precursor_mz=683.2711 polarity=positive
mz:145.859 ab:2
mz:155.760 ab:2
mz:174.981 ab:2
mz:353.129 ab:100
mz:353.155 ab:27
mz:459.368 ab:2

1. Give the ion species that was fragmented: [2M+Na]+
2. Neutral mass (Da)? 330.1413
3. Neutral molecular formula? C15H23FN2O3S
4. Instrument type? Bruker timsTOF Pro 2
5. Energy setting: 60 eV
6. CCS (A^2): 236.3
